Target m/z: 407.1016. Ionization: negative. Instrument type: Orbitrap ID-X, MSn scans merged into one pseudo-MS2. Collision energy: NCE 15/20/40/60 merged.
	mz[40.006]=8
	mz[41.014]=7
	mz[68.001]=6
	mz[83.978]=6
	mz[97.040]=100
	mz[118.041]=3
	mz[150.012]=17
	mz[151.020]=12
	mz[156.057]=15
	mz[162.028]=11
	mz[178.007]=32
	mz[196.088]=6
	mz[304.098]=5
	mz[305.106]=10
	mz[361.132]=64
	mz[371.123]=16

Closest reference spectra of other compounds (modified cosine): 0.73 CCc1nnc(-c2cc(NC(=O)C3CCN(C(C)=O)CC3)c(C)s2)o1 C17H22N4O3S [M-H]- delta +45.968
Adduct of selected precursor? [M+Cl]-
Computed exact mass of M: 372.1322
What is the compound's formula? C15H16F4N6O
Write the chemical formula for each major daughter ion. 156.057 C9H6N3-, 118.041 C6H4N3-
Structural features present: pyrimidine, trifluoromethyl, aryl fluoride
Any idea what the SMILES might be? c1(C(F)(F)F)cc(N2CC(CN(C)c3nc(C)c(F)c(=O)[nH]3)C2)ncn1
